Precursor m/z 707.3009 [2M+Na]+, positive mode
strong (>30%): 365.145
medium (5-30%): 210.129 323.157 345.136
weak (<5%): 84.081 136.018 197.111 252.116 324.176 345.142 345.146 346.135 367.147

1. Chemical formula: C17H21F3N2O2
2. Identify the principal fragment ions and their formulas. 323.157 C17H21F2N2O2+; 210.129 C12H17FNO+
3. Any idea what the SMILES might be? O=C(C1CCCC(F)(F)C1)N1CCCC(Oc2ncccc2F)C1
4. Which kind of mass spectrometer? Bruker timsTOF Pro 2
5. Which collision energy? 60 eV
6. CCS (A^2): 250.1
